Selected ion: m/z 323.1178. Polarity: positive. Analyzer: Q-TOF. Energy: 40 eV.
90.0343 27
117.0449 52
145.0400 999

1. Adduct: [M+H]+
2. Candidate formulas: C10H21ClF2N2O5 (-0.6 ppm), C14H24ClO4P (+1.4 ppm), C14H18N4O3S (+1.7 ppm), C9H22ClF2N4O2P (-9.9 ppm); 60 CHNOPSFCl formulas within 10 ppm
3. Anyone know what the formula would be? C14H18N4O3S
4. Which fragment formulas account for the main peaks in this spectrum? 145.0400 C8H5N2O+, 117.0449 C7H5N2+
5. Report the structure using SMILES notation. CCNS(=O)(=O)C1CCN(C(=O)c2cnn3ccccc23)C1
